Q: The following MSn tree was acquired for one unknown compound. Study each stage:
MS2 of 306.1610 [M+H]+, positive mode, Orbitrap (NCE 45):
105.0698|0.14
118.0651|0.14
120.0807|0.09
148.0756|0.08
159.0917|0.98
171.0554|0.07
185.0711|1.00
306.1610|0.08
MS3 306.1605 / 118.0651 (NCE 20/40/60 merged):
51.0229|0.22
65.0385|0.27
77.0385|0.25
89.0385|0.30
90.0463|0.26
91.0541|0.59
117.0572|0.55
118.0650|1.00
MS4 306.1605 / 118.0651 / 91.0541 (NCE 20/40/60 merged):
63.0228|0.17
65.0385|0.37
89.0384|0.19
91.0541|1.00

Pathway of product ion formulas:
C19H20N3O+, minus C11H12N2O gives C8H8N+, minus CHN gives C7H7+
{"formula": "C19H19N3O", "smiles": "Cc1ccc(C)c(NC(=O)c2cc(C)nn2-c2ccccc2)c1"}
